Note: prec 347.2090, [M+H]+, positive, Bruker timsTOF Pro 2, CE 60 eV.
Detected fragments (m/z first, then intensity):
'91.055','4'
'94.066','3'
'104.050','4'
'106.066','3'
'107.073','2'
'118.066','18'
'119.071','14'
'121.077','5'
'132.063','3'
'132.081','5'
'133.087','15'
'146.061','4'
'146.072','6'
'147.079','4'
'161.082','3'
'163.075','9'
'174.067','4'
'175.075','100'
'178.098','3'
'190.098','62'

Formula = C18H26N4O3
Smiles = CCC1CC(C(=O)NCc2c(C)nc3c(c2C)c(=O)[nH]n3C)CCO1
